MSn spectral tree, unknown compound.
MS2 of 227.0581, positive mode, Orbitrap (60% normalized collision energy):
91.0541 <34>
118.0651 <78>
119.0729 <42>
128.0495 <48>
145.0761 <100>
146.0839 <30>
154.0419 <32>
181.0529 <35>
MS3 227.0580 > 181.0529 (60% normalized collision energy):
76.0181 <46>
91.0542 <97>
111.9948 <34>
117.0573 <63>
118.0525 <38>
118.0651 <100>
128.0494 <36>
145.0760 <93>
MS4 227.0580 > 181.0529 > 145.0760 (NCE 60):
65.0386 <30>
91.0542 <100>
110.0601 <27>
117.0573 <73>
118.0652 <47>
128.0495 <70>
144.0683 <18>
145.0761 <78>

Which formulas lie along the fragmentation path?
C10H12ClN2O2+ -(CH2O2)-> C9H10ClN2+ -(ClH)-> C9H9N2+
ADDUCT: [M+H]+
FORMULA: C10H11ClN2O2
SMILES: O=C(O)c1ccc(Cl)c(N2CCCC2)n1
